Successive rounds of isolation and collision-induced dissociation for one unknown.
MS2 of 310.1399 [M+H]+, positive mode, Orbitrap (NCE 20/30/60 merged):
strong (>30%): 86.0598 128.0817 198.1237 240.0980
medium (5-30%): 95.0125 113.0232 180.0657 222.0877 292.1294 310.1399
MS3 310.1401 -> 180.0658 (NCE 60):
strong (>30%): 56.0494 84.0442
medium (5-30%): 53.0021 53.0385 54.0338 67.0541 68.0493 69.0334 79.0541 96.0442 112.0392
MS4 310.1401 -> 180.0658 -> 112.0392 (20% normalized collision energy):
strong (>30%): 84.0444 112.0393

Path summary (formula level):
C14H20N3O5+ -(C5H10N2O2)-> C9H10NO3+ -(C4H4O)-> C5H6NO2+
- Best-fit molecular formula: C14H19N3O5
- Structure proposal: o1nc(C2CN(C(=O)C3(C(=O)O)CC3)CCO2)nc1C(C)C
